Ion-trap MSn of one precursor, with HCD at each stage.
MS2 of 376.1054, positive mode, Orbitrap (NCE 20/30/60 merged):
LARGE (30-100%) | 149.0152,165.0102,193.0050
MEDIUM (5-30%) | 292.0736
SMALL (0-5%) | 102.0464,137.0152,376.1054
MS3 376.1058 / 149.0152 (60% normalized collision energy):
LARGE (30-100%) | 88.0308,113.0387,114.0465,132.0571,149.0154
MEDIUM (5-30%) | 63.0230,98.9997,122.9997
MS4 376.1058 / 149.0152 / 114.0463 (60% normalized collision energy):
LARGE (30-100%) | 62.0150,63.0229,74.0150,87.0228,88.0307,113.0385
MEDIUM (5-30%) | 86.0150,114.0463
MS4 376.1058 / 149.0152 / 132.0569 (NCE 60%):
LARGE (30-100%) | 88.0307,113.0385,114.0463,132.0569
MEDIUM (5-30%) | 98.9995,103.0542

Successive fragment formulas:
C18H19ClN3O4+, minus C9H13N3O4 gives C9H6Cl+, minus Cl gives C9H6+
PRECURSOR_TYPE: [M+H]+. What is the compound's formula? C18H18ClN3O4. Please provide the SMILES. Clc1ccc2c(c1)C=C(C(=O)N1CC(OC)CC1c1nnc(C)o1)CO2.
